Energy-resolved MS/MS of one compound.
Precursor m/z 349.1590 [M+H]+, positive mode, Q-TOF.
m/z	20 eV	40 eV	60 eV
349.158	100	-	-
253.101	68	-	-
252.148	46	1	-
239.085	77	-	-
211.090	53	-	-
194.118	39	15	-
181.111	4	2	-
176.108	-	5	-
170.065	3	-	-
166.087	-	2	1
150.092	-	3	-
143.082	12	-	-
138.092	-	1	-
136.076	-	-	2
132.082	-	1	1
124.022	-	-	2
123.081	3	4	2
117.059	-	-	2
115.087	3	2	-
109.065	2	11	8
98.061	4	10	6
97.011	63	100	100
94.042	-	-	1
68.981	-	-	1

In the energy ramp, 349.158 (C18H25N2O3S+) starts as the base peak and 97.011 (C5H5S+) ends as it.
What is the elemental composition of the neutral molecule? C18H24N2O3S
Translate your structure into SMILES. CCc1ccc(C2COCCN2CC(=O)N(C)Cc2cccs2)o1
